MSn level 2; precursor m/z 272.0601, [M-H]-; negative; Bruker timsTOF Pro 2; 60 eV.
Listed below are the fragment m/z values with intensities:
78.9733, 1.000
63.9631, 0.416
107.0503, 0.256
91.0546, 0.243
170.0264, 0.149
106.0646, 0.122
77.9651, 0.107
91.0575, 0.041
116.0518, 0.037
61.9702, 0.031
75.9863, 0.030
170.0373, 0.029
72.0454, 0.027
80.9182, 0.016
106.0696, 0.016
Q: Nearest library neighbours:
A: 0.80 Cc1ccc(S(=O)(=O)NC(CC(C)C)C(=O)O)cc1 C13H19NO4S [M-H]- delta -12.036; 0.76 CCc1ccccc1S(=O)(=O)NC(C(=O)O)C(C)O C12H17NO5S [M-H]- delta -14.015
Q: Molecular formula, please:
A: C11H15NO5S
Q: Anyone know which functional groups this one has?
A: carboxylic acid, alcohol, sulfonamide, benzene ring
Q: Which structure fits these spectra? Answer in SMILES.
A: Cc1ccc(C(=O)O)cc1S(=O)(=O)NCC(C)O
